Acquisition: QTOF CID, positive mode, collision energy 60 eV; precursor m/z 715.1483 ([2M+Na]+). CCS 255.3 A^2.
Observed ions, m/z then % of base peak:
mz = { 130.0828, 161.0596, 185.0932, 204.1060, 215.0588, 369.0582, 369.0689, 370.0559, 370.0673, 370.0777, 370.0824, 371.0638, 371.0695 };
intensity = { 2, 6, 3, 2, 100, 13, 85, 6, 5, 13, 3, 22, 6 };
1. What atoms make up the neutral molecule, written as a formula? C17H15FN2O3S
2. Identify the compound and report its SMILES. O=C(O)CC(NC(=O)Cc1c[nH]c2ccc(F)cc12)c1cccs1
